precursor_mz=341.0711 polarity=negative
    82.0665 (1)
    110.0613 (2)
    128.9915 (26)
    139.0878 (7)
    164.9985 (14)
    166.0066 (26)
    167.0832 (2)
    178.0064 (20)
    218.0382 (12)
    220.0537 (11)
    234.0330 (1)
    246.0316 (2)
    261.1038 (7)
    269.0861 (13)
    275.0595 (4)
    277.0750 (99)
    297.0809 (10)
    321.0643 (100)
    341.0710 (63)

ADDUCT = [M-H]-
FORMULA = C15H16ClFN2O4
SMILES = CNC(=O)C1CCC(C(=O)O)N(C(=O)c2cc(Cl)ccc2F)C1
NAME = (2S,5S)-1-(5-chloro-2-fluorobenzoyl)-5-(methylcarbamoyl)piperidine-2-carboxylic acid
INSTRUMENT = Bruker timsTOF Pro 2
COLLISION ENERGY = 20 eV
CCS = 173.9
